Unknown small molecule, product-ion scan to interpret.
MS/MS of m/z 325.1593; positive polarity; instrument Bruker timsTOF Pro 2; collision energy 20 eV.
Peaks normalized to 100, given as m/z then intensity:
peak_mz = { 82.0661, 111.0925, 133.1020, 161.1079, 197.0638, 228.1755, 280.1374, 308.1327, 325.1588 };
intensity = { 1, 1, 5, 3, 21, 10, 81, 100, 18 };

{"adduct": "[M+H]+", "neutral_mass": "324.1508", "precursor_ion": "C16H25N2O3S+", "fragments": "308.1327 C16H22NO3S+, 280.1374 C15H22NO2S+, 197.0638 C10H13O2S+, 133.1020 C10H13+", "neutral_losses": "H3N (ammonia) to 308.1327, CH3NO (formamide (or NH3 + CO)) to 280.1374", "formula": "C16H24N2O3S", "rdbe": "6", "groups": "amide; sulfonamide; benzene ring; pyrrolidine", "smiles": "CC1CN(S(=O)(=O)c2ccc(C(C)(C)C)cc2)CC1C(N)=O"}
